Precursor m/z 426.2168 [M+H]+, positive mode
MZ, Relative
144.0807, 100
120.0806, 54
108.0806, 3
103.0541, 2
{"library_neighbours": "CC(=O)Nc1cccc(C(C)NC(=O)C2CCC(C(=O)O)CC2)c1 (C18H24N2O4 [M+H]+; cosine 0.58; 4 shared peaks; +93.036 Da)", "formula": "C27H27N3O2", "fragments": "144.0807 C10H10N+, 120.0806 C8H10N+, 108.0806 C7H10N+", "class": "Carboxylic acids and derivatives / Amino acids, peptides, and analogues", "name": "pf74", "smiles": "Cc1[nH]c2ccccc2c1CC(=O)NC(Cc1ccccc1)C(=O)N(C)c1ccccc1", "instrument": "Orbitrap ID-X", "collision_energy": "NCE 60"}
